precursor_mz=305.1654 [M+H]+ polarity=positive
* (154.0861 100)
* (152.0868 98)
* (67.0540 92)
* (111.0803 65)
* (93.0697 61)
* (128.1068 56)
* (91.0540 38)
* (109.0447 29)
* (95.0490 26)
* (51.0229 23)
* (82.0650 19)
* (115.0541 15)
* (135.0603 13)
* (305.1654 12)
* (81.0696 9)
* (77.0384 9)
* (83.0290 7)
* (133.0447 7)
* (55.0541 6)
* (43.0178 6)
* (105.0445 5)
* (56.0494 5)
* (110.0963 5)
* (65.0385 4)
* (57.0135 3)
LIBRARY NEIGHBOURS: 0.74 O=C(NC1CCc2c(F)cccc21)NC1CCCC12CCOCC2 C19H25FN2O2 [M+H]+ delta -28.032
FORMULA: C17H21FN2O2
FRAGMENTS: 154.0861 C8H12NO2+; 152.0868 C9H11FN+; 128.1068 C7H14NO+; 111.0803 C7H11O+; 109.0447 C7H6F+; 93.0697 C7H9+; 91.0540 C7H7+; 67.0540 C5H7+
GROUPS: alcohol, urea, benzene ring, pyrrolidine, aryl fluoride
NAME: N-[2-(3-fluorophenyl)cyclopropyl]-2-(hydroxymethyl)-7-azabicyclo[2.2.1]heptane-7-carboxamide
SMILES: O=C(NC1CC1c1cccc(F)c1)N1C2CCC1C(CO)C2
INSTRUMENT: Orbitrap ID-X, MSn scans merged into one pseudo-MS2
COLLISION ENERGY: NCE 20/30/40/60 merged
